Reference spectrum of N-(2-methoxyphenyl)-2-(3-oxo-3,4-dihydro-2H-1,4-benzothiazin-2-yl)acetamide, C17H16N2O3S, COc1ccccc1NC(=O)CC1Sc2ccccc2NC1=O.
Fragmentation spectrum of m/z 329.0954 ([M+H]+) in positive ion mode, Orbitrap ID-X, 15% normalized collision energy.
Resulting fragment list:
206.027 1.00 [C10H8NO2S+]
164.016 0.05 [C8H6NOS+]
124.075 0.25 [C7H10NO+]
